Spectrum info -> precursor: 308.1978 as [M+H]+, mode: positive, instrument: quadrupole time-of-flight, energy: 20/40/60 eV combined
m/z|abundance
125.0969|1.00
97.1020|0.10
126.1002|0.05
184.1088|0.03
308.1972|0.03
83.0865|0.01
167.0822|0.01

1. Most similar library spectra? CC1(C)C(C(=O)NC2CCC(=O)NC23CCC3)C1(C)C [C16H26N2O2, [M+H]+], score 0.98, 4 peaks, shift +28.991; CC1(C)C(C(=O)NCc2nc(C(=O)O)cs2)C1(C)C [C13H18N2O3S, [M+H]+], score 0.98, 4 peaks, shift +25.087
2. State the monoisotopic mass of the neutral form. 307.1896
3. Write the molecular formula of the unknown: C16H25N3O3
4. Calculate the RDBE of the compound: 6
5. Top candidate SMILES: Cc1noc(C2OCCC2CNC(=O)C2C(C)(C)C2(C)C)n1
